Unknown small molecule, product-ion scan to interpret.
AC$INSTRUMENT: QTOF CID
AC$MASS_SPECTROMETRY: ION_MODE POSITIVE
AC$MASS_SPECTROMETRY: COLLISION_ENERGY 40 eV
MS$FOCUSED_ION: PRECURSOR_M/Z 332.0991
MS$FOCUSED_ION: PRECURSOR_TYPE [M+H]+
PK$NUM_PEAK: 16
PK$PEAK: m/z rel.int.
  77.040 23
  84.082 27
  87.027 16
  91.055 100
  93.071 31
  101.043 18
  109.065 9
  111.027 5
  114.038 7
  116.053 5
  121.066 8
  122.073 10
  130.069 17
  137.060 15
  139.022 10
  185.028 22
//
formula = C14H21NO4S2
smiles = COc1ccc(C)cc1S(=O)(=O)N1CCS(=O)CC(C)C1
